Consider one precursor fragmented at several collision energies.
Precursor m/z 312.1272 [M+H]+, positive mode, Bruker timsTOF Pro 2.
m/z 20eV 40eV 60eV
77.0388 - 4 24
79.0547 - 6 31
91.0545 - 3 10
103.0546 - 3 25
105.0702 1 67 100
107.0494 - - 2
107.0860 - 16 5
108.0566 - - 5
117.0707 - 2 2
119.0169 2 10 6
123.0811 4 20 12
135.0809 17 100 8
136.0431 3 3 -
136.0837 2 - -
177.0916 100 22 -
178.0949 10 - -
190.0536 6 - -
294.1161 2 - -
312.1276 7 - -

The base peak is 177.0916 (C11H13O2+) when the collision energy is low and 105.0702 (C8H9+) when it is high.
1. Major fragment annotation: 177.0916 C11H13O2+; 135.0809 C9H11O+; 123.0811 C8H11O+; 119.0169 C4H7O2S+; 107.0860 C8H11+; 105.0702 C8H9+; 103.0546 C8H7+; 91.0545 C7H7+
2. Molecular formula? C15H21NO4S
3. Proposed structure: Cc1cc(C)cc(OCCC(=O)NC2CCS(=O)(=O)C2)c1
